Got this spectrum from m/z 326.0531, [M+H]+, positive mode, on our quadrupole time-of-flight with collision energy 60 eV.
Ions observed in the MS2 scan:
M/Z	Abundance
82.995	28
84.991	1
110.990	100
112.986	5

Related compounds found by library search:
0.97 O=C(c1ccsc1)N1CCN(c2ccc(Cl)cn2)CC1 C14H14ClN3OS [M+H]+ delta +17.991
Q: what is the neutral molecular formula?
C14H13ClFN3OS
What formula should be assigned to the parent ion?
C14H14ClFN3OS+
Key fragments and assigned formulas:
110.990 C5H3OS+, 82.995 C4H3S+
Detected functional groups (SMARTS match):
amide; pyridine; piperazine; thiophene; aryl fluoride; aryl chloride
Predicted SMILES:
O=C(c1ccsc1)N1CCN(c2ncc(Cl)cc2F)CC1
Name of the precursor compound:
1-(5-chloro-3-fluoropyridin-2-yl)-4-(thiophene-3-carbonyl)piperazine
